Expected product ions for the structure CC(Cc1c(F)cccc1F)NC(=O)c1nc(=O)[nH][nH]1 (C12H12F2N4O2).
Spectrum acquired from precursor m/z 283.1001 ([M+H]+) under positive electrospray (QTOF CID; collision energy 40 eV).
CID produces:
84.020:43 111.031:20 112.015:999 127.036:867 129.041:70
Ion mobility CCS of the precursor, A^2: 158.8
